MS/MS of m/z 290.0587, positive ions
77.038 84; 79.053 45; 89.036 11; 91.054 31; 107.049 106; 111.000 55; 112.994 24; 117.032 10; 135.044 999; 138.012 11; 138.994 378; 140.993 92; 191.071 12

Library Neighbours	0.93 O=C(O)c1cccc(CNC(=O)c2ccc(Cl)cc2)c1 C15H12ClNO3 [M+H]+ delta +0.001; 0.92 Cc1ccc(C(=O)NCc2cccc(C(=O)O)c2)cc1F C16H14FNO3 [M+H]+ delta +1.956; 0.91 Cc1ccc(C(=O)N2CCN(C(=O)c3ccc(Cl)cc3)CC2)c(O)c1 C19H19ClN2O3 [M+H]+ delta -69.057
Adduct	[M+H]+
Formula	C15H12ClNO3
Fragments	138.994 C7H4ClO+, 135.044 C8H7O2+, 111.000 C6H4Cl+, 107.049 C7H7O+, 77.038 C6H5+
Smiles	O=C(O)c1cccc(CNC(=O)c2cccc(Cl)c2)c1
Instrument	Bruker timsTOF Pro 2
Collision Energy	40 eV
Ccs	170.4
